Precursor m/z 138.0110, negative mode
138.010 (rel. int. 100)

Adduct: [M-H]-
Neutral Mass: 139.0182
Formula: C5H2FN3O
Instrument: Orbitrap ID-X
Collision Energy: NCE 20/45/60 merged
